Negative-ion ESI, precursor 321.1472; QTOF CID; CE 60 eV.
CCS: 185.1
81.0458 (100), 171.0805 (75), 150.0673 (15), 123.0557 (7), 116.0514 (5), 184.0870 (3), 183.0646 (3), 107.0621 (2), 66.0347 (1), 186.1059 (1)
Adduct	[M-H]-
Candidate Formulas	C17H18N6O (+0.8 ppm), C19H24F2S (-6.8 ppm), C21H22O3 (-7.5 ppm), C13H24ClFN4O2 (-8.4 ppm), C9H19FN8O4 (+9.8 ppm); 39 CHNOPSFCl formulas within 10 ppm
Formula	C17H18N6O
Fragments	150.0673 C7H8N3O-, 123.0557 C6H7N2O-, 81.0458 C4H5N2-
Rdbe	12
Smiles	Cc1cc(C(=O)N2CCn3c(Cc4ccccc4)nnc3C2)[nH]n1
Name	5-{3-benzyl-5H,6H,7H,8H-[1,2,4]triazolo[4,3-a]pyrazine-7-carbonyl}-3-methyl-1H-pyrazole
